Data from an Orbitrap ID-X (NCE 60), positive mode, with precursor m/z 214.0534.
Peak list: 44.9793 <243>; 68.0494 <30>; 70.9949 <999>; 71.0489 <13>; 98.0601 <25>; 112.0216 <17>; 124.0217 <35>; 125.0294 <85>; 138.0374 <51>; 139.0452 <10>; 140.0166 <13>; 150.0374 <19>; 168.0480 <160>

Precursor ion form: [M+H]+. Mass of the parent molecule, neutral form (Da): 213.0460. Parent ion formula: C9H12NO3S+. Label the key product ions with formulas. 168.0480 C8H10NOS+; 138.0374 C7H8NS+; 125.0294 C6H7NS+. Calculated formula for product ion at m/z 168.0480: C8H10NOS+. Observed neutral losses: CH2O2 (formic acid (or H2O + CO)) to 168.0480. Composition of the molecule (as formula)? C9H11NO3S. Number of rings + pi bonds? 5. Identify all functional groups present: carboxylic acid, thiazole. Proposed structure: O=C(O)Cc1csc(C2CCOC2)n1.
